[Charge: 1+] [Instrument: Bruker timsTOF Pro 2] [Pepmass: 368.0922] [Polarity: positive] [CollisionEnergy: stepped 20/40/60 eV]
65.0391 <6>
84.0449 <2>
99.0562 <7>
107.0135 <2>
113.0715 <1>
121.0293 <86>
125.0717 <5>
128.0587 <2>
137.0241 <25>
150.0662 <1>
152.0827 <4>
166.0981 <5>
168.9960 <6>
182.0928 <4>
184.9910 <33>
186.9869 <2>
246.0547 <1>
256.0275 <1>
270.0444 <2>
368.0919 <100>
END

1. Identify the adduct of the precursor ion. [M+H]+
2. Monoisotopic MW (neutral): 367.0838
3. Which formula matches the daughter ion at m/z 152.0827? C7H10N3O+
4. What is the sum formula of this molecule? C15H17N3O6S
5. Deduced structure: CCc1nnc(C2CN(S(=O)(=O)c3ccc4c(c3)OCO4)CCO2)o1
6. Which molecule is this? 4-(1,3-dioxaindane-5-sulfonyl)-2-(5-ethyl-1,3,4-oxadiazol-2-yl)morpholine
